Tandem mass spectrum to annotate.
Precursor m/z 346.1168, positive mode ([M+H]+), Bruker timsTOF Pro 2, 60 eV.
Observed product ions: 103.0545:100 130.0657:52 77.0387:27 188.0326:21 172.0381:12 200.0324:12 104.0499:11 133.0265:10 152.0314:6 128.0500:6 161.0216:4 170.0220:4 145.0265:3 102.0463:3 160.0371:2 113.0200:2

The [M+H]+ assignment implies a neutral mass of 346.1168 - 1.0073 = 345.1095 Da.
73 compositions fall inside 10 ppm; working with C18H14F3N3O (+1.8 ppm; RDBE 12).
Peak-by-peak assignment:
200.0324 C9H5F3NO+, loss of C9H10N2
188.0326 C8H5F3NO+, loss of C10H10N2
172.0381 C8H5F3N+, loss of C10H10N2O
170.0220 C8H3F3N+, loss of C10H12N2O
128.0500 C9H6N+, loss of C9H9F3N2O
104.0499 C7H6N+, loss of C11H9F3N2O
103.0545 C8H7+, loss of C10H8F3N3O
77.0387 C6H5+, loss of C12H10F3N3O; phenyl
Matched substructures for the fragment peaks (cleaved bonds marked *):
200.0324 *Cc1nc2cc(C(F)(F)F)ccc2o1
188.0326 *c1nc2cc(C(F)(F)F)ccc2o1
128.0500 *C(C)c1ccc(C#N)cc1
104.0499 *c1ccc(C#N)cc1
The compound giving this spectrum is 4-[1-({[5-(trifluoromethyl)-1,3-benzoxazol-2-yl]methyl}amino)ethyl]benzonitrile, C18H14F3N3O, SMILES CC(NCc1nc2cc(C(F)(F)F)ccc2o1)c1ccc(C#N)cc1.
